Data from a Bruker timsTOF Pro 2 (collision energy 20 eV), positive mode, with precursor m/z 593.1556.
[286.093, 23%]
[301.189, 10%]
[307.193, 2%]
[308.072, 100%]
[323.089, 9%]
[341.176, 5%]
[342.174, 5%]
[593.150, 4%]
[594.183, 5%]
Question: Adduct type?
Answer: [2M+Na]+
Question: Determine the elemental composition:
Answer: C11H10F3N5O
Question: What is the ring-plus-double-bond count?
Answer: 8
